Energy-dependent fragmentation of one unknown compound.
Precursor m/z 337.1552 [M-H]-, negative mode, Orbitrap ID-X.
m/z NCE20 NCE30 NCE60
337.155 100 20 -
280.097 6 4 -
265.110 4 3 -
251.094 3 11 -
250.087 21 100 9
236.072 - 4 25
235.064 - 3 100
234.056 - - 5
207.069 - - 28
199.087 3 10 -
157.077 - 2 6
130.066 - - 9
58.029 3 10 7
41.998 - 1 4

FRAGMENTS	251.094 C16H13NO2-; 250.087 C16H12NO2-; 199.087 C12H11N2O-
FORMULA	C20H22N2O3
SMILES	C(C)(=O)NCC(c1cccc(OC)c1OC)c1c[nH]c2ccccc12
